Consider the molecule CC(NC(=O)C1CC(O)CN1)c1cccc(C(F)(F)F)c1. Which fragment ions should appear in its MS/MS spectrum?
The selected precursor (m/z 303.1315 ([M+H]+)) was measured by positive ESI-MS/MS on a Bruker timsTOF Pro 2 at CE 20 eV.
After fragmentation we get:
dominant (above 30% of base peak): 86.0604 [C4H8NO+]	303.1317 [C14H18F3N2O2+] | intermediate (5-30%): 131.0823 [C5H11N2O2+]	173.0582 [C9H8F3+] | minor (below 5%): 68.0501 [C4H6N+]
